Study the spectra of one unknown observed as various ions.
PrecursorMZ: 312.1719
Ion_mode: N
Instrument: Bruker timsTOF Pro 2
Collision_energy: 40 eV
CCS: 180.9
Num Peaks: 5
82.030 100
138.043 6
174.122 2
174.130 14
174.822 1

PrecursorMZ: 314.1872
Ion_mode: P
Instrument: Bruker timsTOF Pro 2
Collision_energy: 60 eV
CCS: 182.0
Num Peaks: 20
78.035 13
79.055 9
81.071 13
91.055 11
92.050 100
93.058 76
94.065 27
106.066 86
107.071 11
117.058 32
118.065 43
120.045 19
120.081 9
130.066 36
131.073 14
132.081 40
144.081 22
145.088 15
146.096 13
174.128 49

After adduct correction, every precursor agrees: 313.1792 from 312.1719 as [M-H]-, 313.1799 from 314.1872 as [M+H]+.
- Which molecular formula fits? C18H23N3O2
- Fragment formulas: from the [M+H]+ precursor, 174.128 C12H16N+; 118.065 C8H8N+; 106.066 C7H8N+; 93.058 C6H7N+; 92.050 C6H6N+
- Proposed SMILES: Cc1cc(CNC(=O)C(c2cccnc2)C2CCCCC2)no1
